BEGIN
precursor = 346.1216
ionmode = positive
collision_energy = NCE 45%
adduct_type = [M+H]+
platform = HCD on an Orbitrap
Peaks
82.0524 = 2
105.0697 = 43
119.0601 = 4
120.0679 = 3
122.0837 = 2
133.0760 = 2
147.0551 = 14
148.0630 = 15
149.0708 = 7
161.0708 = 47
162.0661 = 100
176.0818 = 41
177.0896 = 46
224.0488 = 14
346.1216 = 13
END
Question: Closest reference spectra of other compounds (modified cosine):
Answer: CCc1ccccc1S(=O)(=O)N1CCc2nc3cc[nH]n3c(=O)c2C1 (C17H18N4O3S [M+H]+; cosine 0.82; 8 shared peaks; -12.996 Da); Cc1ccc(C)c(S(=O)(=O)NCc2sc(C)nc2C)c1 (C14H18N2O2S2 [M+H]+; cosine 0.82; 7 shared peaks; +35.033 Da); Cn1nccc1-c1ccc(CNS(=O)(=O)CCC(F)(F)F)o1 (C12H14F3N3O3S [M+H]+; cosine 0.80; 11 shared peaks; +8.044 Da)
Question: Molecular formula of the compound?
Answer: C17H19N3O3S
Question: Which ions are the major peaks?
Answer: 224.0488 C9H10N3O2S+, 177.0896 C9H11N3O+, 176.0818 C9H10N3O+, 162.0661 C8H8N3O+, 161.0708 C9H9N2O+, 148.0630 C8H8N2O+, 147.0551 C8H7N2O+, 105.0697 C8H9+
Question: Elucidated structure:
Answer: Cc1cccc(CS(=O)(=O)NCc2ccc(-c3ccnn3C)o2)c1
